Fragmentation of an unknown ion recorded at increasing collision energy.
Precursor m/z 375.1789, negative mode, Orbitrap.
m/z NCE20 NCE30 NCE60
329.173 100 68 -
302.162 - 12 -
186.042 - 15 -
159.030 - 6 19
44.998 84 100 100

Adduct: [M+HCOO]-
Fragments: 329.173 C16H21N6O2-, 302.162 C15H20N5O2-, 186.042 C8H4N5O-
Formula: C16H22N6O2
Smiles: COCC1(C)CCN(C(=O)Nc2cnn(-c3ncccn3)c2)CC1
